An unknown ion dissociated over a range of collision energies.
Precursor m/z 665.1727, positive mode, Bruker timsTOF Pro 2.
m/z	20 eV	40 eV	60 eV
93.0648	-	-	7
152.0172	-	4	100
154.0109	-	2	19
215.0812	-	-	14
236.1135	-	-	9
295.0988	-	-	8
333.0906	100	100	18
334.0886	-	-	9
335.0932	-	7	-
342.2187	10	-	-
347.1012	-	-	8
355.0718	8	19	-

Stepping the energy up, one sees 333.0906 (C16H17N2O4S+) lose its lead to 152.0172 (C7H6NOS+).
{"adduct": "[2M+H]+", "fragments": "333.0906 C16H17N2O4S+, 152.0172 C7H6NOS+", "formula": "C16H16N2O4S", "smiles": "Cc1cc(OCC(=O)O)ccc1NC(=O)c1csc(C2CC2)n1", "name": "2-[4-(2-cyclopropyl-1,3-thiazole-4-amido)-3-methylphenoxy]acetic acid"}
